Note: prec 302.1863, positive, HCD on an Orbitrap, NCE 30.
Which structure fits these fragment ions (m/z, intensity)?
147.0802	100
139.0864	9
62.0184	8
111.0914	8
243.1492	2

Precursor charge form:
[M+H]+
Top-ranked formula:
C17H23N3O2
Q: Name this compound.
4-[1-(4-Propylbenzoyl)azetidin-3-yl]piperazin-2-one
Structure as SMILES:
CCCc1ccc(C(=O)N2CC(N3CCNC(=O)C3)C2)cc1
